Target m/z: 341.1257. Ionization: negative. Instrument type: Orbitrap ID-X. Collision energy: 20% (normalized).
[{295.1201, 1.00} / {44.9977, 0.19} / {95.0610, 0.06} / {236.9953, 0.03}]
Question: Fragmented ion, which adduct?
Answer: [M+HCOO]-
Question: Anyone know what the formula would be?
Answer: C16H16N4O2
Question: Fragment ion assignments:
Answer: 295.1201 C16H15N4O2-; 95.0610 C5H7N2-
Question: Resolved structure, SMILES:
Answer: c1cc(-c2ncco2)cc(NC(=O)c2cnn(CC)c2)c1C
Question: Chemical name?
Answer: 1-ethyl-N-[2-methyl-5-(1,3-oxazol-2-yl)phenyl]-1H-pyrazole-4-carboxamide
